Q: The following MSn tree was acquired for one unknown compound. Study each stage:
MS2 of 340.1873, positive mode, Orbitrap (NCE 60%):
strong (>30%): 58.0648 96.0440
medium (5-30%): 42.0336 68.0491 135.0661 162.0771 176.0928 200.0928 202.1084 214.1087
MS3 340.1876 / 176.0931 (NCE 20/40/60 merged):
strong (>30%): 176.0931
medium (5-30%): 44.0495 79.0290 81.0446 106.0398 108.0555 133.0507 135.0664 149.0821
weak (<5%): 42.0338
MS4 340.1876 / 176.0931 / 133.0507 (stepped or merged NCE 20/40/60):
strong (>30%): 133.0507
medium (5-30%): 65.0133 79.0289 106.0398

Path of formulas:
C17H22N7O+, minus C9H12N2O gives C8H10N5+, minus C2H5N gives C6H5N4+
ADDUCT	[M+H]+
FORMULA	C17H21N7O
SMILES	Cc1cc(CN2CC3CN(c4ncnc5c4ncn5C)CC3C2)on1
